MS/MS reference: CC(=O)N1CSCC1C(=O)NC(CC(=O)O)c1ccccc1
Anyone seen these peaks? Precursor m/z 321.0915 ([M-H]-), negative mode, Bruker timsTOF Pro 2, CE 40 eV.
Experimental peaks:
<5% | 68.0141 97.0410 118.0652 131.0278 139.0500
5-30% | 84.0457 85.0413 102.0018 103.0552 147.0442 164.0711 189.1039
>30% | 127.0511
